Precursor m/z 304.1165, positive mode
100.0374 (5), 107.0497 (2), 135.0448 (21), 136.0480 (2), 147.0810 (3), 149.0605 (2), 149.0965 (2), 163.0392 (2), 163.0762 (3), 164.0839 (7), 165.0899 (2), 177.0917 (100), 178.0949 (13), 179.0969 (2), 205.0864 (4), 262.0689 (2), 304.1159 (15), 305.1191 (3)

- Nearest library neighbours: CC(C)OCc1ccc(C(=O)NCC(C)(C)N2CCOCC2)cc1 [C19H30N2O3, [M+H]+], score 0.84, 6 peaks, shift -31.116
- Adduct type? [M+H]+
- Assigned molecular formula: C14H16F3NO3
- MS2 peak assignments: 205.0864 C12H13O3+, 147.0810 C10H11O+, 100.0374 C2H5F3N+
- What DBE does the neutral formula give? 6
- Name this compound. 2-[(2,2-dimethyl-2,3-dihydro-1-benzofuran-7-yl)oxy]-N-(2,2,2-trifluoroethyl)acetamide
- Any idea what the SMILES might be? CC1(C)Cc2cccc(OCC(=O)NCC(F)(F)F)c2O1
- Which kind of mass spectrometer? Bruker timsTOF Pro 2
- Collision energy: 20 eV
- CCS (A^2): 165.0
